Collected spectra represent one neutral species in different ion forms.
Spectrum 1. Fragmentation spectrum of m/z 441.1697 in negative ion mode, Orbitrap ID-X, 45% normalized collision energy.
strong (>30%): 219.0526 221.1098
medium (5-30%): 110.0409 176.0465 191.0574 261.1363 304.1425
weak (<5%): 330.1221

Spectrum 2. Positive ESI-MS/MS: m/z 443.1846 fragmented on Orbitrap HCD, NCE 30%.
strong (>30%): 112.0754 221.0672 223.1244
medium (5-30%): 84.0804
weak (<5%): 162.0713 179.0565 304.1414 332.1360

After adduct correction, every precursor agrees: 442.1770 from 441.1697 as [M-H]-; 442.1773 from 443.1846 as [M+H]+.
Which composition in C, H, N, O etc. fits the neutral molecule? C21H23FN6O4. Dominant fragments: from the [M+H]+ precursor, 223.1244 C12H16FN2O+, 221.0672 C9H9N4O3+, 112.0754 C6H10NO+, 84.0804 C5H10N+. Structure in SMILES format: Cn1c(=O)[nH]c(=O)c2[nH]c(CCC(=O)N3CCC(C(=O)Nc4cccc(F)c4)CC3)nc21.
